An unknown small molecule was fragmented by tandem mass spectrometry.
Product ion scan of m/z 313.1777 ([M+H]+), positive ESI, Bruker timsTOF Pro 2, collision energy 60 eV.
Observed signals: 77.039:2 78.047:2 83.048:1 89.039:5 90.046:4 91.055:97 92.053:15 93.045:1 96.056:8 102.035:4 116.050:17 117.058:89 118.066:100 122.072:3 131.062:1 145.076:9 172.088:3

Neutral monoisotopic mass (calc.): 312.1699. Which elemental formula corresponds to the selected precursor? C16H21N6O+. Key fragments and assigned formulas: 118.066 C8H8N+; 117.058 C8H7N+; 116.050 C8H6N+; 96.056 C4H6N3+; 91.055 C7H7+. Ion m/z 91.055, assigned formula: C7H7+. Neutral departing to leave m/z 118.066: C8H13N5O. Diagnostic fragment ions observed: 91.055 = benzyl/tropylium. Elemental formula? C16H20N6O. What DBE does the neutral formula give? 10. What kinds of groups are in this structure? methoxy; aniline nitrogen; benzene ring; pyrazole. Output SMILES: COCCn1ccc(NCc2ccc(-n3cncn3)c(C)c2)n1. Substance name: 1-(2-methoxyethyl)-N-{[3-methyl-4-(1H-1,2,4-triazol-1-yl)phenyl]methyl}-1H-pyrazol-3-amine.
